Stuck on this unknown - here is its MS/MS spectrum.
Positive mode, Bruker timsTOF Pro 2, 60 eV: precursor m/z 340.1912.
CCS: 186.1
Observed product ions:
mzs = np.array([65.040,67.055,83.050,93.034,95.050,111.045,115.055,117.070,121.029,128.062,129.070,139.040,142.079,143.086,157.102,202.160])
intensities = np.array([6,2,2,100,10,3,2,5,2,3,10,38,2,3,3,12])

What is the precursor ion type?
[M+H]+
Which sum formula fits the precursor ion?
C21H26NO3+
Interpreted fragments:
202.160 C14H20N+; 139.040 C7H7O3+; 129.070 C10H9+; 95.050 C6H7O+; 93.034 C6H5O+
Which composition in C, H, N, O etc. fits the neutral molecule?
C21H25NO3
Which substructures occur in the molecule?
carboxylic acid, tertiary amine, benzene ring, piperidine, furan
Write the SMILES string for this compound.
CC(c1ccc(C(=O)O)o1)N1CCC2(CCc3ccccc3C2)CC1
